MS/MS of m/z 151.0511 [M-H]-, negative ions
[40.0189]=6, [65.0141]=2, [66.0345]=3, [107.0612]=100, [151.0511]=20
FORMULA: C7H8N2O2
FRAGMENTS: 107.0612 C6H7N2-
NEUTRAL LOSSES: CO2 (carbon dioxide) to 107.0612
SMILES: O=C(O)c1cc(C2CC2)[nH]n1
INSTRUMENT: Orbitrap ID-X
COLLISION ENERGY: NCE 15%
